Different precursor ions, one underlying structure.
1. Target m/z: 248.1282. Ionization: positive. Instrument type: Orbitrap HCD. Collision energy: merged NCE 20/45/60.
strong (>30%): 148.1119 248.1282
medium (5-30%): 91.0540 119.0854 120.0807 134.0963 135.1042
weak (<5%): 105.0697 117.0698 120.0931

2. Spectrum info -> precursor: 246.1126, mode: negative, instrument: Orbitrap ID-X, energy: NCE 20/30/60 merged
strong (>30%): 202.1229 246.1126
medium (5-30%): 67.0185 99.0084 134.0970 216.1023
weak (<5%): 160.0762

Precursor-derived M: 247.1209 from 248.1282 as [M+H]+; 247.1199 from 246.1126 as [M-H]-.
FORMULA	C14H17NO3
FRAGMENTS	from the [M+H]+ precursor, 148.1119 C10H14N+; 135.1042 C9H13N+; 134.0963 C9H12N+; 120.0807 C8H10N+; 119.0854 C9H11+
SMILES	Cc1cc(C)c(N2CC(C(=O)O)CC2=O)c(C)c1
